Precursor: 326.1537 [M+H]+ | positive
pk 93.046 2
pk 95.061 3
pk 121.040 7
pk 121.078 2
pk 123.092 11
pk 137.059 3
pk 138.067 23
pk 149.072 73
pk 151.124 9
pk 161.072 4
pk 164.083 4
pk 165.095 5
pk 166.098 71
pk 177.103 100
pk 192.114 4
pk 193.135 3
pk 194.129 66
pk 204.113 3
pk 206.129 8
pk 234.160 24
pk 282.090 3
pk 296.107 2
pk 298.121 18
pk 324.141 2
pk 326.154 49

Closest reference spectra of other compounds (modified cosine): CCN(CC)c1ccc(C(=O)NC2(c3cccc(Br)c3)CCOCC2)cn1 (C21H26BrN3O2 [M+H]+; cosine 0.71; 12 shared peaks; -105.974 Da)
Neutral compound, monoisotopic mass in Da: 325.1460
Which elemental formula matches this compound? C15H23N3O3S
Key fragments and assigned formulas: 298.121 C13H20N3O3S+, 234.160 C13H20N3O+, 194.129 C10H16N3O+, 177.103 C10H13N2O+, 166.098 C8H12N3O+, 151.124 C9H15N2+, 149.072 C8H9N2O+, 123.092 C7H11N2+
Functional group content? amide, sulfone, pyridine
Proposed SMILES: CCN(CC)c1ccc(C(=O)NC2(C)CCS(=O)(=O)C2)cn1
Record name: 6-(diethylamino)-N-(3-methyl-1,1-dioxo-1lambda6-thiolan-3-yl)pyridine-3-carboxamide
Instrument: Bruker timsTOF Pro 2
Energy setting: 40 eV
Collision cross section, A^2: 182.0
